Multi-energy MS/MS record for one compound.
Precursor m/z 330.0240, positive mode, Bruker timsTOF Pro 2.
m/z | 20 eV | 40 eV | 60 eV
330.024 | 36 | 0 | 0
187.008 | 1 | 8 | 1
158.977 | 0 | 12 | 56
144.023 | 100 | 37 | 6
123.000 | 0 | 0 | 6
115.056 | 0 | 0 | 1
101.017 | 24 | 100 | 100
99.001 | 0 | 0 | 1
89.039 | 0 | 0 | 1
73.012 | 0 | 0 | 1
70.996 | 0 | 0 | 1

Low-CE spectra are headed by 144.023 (C4H6N3OS+); high-CE spectra are headed by 101.017 (C3H5N2S+).
- Precursor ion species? [M+H]+
- MS2 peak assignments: 144.023 C4H6N3OS+, 101.017 C3H5N2S+
- What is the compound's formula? C13H13Cl2N3OS
- Can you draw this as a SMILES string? c1cc(Cl)c(Cl)cc1C(C)(C)NC(=O)c1snnc1C
